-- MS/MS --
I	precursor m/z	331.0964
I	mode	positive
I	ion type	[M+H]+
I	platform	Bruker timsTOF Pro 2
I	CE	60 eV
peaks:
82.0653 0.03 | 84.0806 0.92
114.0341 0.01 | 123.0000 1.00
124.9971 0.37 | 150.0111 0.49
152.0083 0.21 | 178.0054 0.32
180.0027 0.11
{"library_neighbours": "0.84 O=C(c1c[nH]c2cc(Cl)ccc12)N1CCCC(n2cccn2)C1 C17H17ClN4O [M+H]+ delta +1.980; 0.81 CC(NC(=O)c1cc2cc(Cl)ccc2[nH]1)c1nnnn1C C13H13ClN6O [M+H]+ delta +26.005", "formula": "C16H15ClN4O2", "diagnostic_ions": "84.0806 = tetrahydropyridinium (piperidine type)", "smiles": "C1(c2ncon2)CCCCN1C(=O)c1cc2cc(Cl)ccc2[nH]1", "name": "5-chloro-2-[2-(1,2,4-oxadiazol-3-yl)piperidine-1-carbonyl]-1H-indole"}
